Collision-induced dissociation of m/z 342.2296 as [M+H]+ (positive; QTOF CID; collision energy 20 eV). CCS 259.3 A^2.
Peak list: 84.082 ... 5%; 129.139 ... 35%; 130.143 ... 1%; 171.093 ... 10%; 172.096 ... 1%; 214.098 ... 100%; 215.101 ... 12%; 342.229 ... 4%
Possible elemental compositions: C16H28FN5O2 (-1.1 ppm), C19H27N5O (+2.2 ppm), C15H32FNO6 (+2.8 ppm), C13H32ClN5O3 (+8.7 ppm); 17 CHNOPSFCl formulas within 10 ppm
Provide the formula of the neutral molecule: C19H27N5O
Fragmentation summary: 214.098 C12H12N3O+, 171.093 C11H11N2+, 129.139 C7H17N2+, 84.082 C5H10N+
Structural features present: tertiary amine, urea, benzene ring, piperidine, imidazole
Annotation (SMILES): CN(C)C1CCCN(C(=O)NC(c2ccccc2)c2nccn2C)C1
What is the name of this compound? 3-(dimethylamino)-N-[(1-methyl-1H-imidazol-2-yl)(phenyl)methyl]piperidine-1-carboxamide
